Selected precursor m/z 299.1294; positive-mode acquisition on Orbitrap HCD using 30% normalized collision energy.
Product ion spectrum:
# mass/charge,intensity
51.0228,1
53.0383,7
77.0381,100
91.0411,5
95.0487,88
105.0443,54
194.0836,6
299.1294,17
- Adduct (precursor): [M]+
- Molecular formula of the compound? C19H15N4+
- Best-matching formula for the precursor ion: C19H15N4+
- Which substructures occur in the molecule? benzene ring
- Compound: Triphenyltetrazolium
- Can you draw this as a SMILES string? c1ccc(-c2nn(-c3ccccc3)[n+](-c3ccccc3)n2)cc1
